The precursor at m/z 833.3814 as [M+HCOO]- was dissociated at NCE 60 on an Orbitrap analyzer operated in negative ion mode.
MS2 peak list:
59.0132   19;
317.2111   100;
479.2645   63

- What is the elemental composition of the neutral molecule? C38H60O17
- Into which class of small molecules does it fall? Lipids and lipid-like molecules / Prenol lipids
- Canonical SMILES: C=C1CC23CCC4C(C)(C(=O)OC5OC(CO)C(O)C(O)C5O)CCCC4(C)C2CCC1(OC1OC(CO)C(O)C(O)C1OC1OC(C)C(O)C(O)C1O)C3
- What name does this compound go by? Dulcoside A
